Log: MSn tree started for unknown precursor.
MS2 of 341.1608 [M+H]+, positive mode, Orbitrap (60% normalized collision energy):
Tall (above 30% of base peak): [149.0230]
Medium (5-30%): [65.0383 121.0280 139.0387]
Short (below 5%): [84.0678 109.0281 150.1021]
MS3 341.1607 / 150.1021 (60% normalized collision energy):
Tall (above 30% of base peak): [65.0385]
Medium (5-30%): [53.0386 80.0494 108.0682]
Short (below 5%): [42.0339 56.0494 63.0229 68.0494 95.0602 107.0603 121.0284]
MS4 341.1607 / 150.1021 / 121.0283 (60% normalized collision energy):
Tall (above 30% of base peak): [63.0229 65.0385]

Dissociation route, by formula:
C18H21N4O3+, minus C10H9NO3 gives C8H12N3+
FORMULA: C18H20N4O3
SMILES: Cc1cnc(CN2CCN(C(=O)c3ccc4c(c3)OCO4)CC2)nc1
